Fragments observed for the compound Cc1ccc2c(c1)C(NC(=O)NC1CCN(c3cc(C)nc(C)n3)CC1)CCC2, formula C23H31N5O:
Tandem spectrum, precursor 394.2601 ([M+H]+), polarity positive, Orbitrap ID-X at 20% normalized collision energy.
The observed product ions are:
# 30-100%
145.1011,250.1663,394.2600
# 5-30%
207.1607,233.1398
